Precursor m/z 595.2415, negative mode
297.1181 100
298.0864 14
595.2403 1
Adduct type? [2M-H]-. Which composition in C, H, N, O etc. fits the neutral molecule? C13H16F2N4O2. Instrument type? Bruker timsTOF Pro 2. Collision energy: 20 eV. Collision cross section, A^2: 261.5.
